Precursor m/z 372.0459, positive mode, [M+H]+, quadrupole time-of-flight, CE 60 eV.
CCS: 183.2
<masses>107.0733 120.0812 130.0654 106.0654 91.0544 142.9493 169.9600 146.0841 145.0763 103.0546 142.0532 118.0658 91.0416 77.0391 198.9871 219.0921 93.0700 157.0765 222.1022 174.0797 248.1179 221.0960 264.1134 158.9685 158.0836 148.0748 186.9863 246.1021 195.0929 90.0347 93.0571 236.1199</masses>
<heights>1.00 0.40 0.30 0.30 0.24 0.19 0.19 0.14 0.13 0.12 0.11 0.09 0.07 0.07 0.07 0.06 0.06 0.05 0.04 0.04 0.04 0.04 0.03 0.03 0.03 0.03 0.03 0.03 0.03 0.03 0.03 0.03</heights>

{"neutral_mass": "371.0382", "formula": "C16H14BrN5O", "smiles": "Cc1cccc(-n2cc(C(=O)Nc3ccc(Br)c(C)n3)nn2)c1"}
